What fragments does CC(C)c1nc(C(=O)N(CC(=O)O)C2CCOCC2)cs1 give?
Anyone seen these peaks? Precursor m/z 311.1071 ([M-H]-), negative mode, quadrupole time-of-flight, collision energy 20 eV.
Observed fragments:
large (30-100%) | 198.0598	267.1173 [C13H19N2O2S-]	311.1074 [C14H19N2O4S-]
medium (5-30%) | 180.0853	183.0592 [C8H11N2OS-]	233.1295	237.1067 [C12H17N2OS-]	293.0973 [C14H17N2O3S-]
small (0-5%) | 126.0380 [C6H8NS-]	168.0488 [C8H10NOS-]	182.0519 [C8H10N2OS-]	194.0528 [C9H10N2OS-]	203.1190	224.0627 [C10H12N2O2S-]	239.1222 [C12H19N2OS-]
Collision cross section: 181.3
